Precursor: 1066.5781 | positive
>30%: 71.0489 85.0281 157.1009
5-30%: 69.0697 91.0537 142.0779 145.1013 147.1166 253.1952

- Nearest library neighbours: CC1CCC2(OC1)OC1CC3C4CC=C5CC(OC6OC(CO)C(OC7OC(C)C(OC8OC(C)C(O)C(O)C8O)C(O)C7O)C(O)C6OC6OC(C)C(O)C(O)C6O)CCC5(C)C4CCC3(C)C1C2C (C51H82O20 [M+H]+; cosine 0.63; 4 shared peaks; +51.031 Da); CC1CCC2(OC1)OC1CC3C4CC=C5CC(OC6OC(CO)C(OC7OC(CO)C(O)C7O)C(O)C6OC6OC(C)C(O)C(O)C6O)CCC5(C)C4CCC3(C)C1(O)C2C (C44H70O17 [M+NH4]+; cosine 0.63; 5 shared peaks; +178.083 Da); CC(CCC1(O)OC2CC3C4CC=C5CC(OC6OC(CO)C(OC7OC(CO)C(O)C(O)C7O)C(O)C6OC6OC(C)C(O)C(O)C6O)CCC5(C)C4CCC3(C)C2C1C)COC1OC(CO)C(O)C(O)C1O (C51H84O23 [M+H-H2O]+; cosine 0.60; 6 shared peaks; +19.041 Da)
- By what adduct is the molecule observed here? [M+NH4]+
- Best-fit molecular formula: C51H84O22
- Peak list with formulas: 85.0281 C4H5O2+, 71.0489 C4H7O+, 69.0697 C5H9+
- What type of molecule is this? Steroidal glycosides
- Origin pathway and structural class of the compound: Terpenoids / Steroids / Furostane steroids
- Functional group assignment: alcohol; glycoside; steroid-type tetracycle
- Structure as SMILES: CC(CCC1(O)OC2CC3C4CC=C5CC(OC6OC(CO)C(OC7OC(C)C(O)C(O)C7O)C(O)C6OC6OC(C)C(O)C(O)C6O)CCC5(C)C4CCC3(C)C2C1C)COC1OC(CO)C(O)C(O)C1O
- Which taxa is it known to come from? Tribulus terrestris, Trigonella foenum-graecum, Asparagus officinalis, Dioscorea collettii, among others
- Which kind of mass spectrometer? Orbitrap ID-X
- Energy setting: NCE 60%
